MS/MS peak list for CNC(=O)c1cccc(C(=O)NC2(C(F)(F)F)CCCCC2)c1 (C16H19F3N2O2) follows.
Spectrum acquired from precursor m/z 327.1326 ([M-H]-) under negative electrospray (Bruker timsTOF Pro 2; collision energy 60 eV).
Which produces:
Mz: [68.996, 102.037, 131.039, 132.050, 134.059, 144.045, 157.061]
abundance: [999, 45, 46, 30, 127, 42, 79]
ann: ["CF3-", null, null, null, "C8H8NO-", "C9H6NO-", null]
Collision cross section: 175.8
